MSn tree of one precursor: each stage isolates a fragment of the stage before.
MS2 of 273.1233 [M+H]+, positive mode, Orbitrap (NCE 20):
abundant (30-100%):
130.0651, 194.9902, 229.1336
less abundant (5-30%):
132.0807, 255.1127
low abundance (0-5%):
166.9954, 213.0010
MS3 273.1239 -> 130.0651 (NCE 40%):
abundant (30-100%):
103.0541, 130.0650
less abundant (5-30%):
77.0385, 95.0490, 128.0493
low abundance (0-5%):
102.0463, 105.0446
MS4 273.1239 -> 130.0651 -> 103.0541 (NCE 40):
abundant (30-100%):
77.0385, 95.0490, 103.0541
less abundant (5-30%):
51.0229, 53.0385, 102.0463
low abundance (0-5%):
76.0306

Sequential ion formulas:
C15H17N2O3+ -(C6H9NO3)-> C9H8N+ -(CHN)-> C8H7+
Question: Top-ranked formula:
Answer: C15H16N2O3
Question: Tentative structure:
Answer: O=C(O)c1cn(CC(=O)N2CCCC2)c2ccccc12
